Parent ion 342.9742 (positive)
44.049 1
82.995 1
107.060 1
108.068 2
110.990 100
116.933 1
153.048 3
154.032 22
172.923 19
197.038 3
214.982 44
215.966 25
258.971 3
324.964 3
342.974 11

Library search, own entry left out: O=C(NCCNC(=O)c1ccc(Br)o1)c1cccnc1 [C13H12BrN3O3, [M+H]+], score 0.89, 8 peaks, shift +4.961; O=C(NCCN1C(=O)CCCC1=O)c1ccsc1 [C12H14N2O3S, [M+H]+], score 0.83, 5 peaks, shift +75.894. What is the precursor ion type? [M+H]+. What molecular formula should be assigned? C12H11BrN2O3S. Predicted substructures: amide, furan, thiophene, aryl bromide. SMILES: O=C(NCCNC(=O)c1cccs1)c1ccc(Br)o1. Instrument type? Orbitrap ID-X. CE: merged NCE 20/30/60.
